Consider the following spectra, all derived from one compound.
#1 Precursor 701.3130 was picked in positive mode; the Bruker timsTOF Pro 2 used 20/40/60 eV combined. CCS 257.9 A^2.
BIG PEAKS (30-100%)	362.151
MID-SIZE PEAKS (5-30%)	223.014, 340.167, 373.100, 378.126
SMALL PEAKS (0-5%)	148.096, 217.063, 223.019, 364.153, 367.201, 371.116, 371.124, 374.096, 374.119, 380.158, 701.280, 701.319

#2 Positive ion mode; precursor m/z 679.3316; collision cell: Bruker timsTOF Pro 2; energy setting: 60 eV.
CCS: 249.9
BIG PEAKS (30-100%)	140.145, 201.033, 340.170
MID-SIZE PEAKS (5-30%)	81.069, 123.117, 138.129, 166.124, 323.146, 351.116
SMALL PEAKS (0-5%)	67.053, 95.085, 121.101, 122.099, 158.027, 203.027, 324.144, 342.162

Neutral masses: 339.1619 from 701.3130 as [2M+Na]+, 339.1622 from 679.3316 as [2M+H]+.
FORMULA	C16H25N3O3S
FRAGMENTS	from the [2M+Na]+ precursor, 362.151 C16H25N3NaO3S+; 223.014 C7H8N2NaO3S+
SMILES	Cc1[nH]c(C(=O)N2CCCC2C2CCCC2)c(C)c1S(N)(=O)=O
